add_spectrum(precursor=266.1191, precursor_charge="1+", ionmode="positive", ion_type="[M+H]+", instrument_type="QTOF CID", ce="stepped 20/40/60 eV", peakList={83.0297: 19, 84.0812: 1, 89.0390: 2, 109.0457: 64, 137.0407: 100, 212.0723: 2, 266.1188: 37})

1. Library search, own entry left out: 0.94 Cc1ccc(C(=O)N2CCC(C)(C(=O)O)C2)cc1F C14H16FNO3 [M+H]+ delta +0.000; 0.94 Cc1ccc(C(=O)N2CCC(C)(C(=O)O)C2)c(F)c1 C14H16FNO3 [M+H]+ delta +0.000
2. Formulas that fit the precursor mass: C7H16FN7OS (-1.1 ppm), C14H16FNO3 (+1.5 ppm), C11H17F2NO4 (-2.8 ppm), C9H20ClN5S (-3.7 ppm), C17H15NO2 (+5.8 ppm); 17 CHNOPSFCl formulas within 10 ppm
3. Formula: C14H16FNO3
4. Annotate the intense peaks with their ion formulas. 137.0407 C8H6FO+; 109.0457 C7H6F+
5. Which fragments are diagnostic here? 109.0457 = fluorobenzyl
6. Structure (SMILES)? Cc1ccc(C(=O)N(CC(=O)O)CC2CC2)cc1F
